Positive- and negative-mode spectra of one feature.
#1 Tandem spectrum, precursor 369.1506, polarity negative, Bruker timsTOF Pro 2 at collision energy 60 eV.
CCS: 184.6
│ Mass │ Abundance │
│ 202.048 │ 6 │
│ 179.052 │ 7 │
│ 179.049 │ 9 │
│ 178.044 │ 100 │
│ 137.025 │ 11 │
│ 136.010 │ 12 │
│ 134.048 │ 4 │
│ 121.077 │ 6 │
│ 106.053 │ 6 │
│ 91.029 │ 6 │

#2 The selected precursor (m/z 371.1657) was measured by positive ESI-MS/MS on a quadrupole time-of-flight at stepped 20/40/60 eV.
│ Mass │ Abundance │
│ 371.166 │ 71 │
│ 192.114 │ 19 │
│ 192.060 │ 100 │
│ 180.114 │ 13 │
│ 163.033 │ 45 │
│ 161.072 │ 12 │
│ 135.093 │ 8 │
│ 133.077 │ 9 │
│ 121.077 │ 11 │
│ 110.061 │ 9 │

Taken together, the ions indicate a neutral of 370.1579 from 369.1506 as [M-H]-, 370.1584 from 371.1657 as [M+H]+.
What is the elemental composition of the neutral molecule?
C18H22N6OS
Q: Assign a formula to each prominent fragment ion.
from the [M-H]- precursor, 178.044 C8H8N3S-; 121.077 C7H9N2-; 106.053 C6H6N2-; 91.029 C5H3N2-
Can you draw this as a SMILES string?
c12c(C)csc1nc(C)nc2NCC1CC(=O)N(C)C1c1cnn(C)c1
